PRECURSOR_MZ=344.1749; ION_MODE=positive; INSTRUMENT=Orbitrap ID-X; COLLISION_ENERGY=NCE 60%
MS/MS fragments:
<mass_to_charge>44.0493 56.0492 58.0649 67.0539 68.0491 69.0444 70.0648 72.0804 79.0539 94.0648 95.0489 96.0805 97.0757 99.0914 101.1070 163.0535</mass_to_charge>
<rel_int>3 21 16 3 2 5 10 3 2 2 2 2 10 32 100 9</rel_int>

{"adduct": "[M+H]+", "formula": "C14H25N5O3S", "rdbe": "5", "groups": "alcohol, tertiary amine, sulfonamide, piperazine, pyrazole", "smiles": "CN1CCN(S(=O)(=O)NC2CC(Cn3cccn3)CC2O)CC1"}
